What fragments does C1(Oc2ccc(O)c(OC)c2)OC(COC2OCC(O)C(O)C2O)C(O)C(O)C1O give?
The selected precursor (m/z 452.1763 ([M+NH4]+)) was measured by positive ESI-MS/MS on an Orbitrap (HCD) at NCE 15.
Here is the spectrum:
73.0281 ... 24 C3H5O2+ | 97.0282 ... 23 C5H5O2+ | 115.0388 ... 65 C5H7O3+ | 127.0388 ... 14 C6H7O3+ | 133.0493 ... 26 C5H9O4+ | 141.0546 ... 100 C7H9O3+ | 145.0494 ... 24 C6H9O4+ | 150.0761 ... 29 | 237.0760 ... 34 C12H13O5+ | 241.0708 ... 16 C11H13O6+ | 255.0866 ... 19 C12H15O6+ | 259.0813 ... 23 C11H15O7+ | 267.0864 ... 37 C13H15O6+ | 273.0974 ... 14 C12H17O7+ | 295.1028 ... 33 C11H19O9+ | 303.1082 ... 14 C13H19O8+
